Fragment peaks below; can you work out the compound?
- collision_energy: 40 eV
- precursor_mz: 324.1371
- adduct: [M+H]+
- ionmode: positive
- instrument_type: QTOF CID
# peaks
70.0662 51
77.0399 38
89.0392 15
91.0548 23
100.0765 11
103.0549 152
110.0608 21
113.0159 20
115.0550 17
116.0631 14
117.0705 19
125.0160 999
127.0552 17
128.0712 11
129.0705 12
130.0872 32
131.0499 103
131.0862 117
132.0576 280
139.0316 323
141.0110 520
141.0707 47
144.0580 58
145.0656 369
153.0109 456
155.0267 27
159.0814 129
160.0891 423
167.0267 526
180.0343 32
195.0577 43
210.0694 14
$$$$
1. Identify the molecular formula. C17H22ClNO3
2. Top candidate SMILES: O=C(O)CC1CCCN1Cc1cc(Cl)ccc1OCC1CC1
3. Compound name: 2-(1-{[5-chloro-2-(cyclopropylmethoxy)phenyl]methyl}pyrrolidin-2-yl)acetic acid
